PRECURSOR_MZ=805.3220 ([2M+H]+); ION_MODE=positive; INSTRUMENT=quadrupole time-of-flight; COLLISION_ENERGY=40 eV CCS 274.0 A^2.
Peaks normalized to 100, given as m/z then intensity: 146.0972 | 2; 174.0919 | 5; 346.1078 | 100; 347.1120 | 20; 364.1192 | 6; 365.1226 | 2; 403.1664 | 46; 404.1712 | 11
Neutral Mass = 402.1580
Formula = C24H22N2O4
Fragments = 403.1664 C24H23N2O4+; 346.1078 C21H16NO4+; 174.0919 C11H12NO+
Smiles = O=C(NC1CC1)c1ccc(CN(C(=O)c2cc3ccccc3c(=O)o2)C2CC2)cc1
Name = N-cyclopropyl-N-{[4-(cyclopropylcarbamoyl)phenyl]methyl}-1-oxo-1H-isochromene-3-carboxamide
